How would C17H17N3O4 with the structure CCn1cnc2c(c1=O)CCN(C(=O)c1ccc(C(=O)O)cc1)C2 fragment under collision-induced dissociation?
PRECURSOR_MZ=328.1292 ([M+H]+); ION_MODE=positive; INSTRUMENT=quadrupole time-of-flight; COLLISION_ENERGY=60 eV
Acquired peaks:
65.0391: 205
80.0503: 92
93.0337: 198 <C6H5O+>
95.0611: 121 <C5H7N2+>
121.0286: 1000 <C7H5O2+>
123.0555: 99 <C6H7N2O+>
149.0237: 873 <C8H5O3+>
149.0354: 162
